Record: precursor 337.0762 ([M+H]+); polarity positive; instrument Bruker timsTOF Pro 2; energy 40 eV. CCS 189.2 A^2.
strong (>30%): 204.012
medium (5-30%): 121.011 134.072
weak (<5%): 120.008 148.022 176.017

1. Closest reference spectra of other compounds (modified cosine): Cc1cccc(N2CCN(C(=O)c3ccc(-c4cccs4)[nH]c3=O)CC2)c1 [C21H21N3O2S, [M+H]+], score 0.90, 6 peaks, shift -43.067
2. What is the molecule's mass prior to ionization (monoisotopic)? 336.0681
3. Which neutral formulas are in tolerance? C17H12N4O2S (+2.5 ppm), C13H17FO7S (+3.0 ppm), C11H14F2N4O4S (-4.3 ppm), C16H11F3N2O3 (-9.7 ppm); 109 CHNOPSFCl formulas within 10 ppm
4. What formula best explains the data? C17H12N4O2S
5. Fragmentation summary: 204.012 C10H6NO2S+; 148.022 C8H6NS+; 134.072 C7H8N3+
6. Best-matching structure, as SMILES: O=C(Nc1ccc2[nH]ncc2c1)c1ccc(-c2cccs2)[nH]c1=O
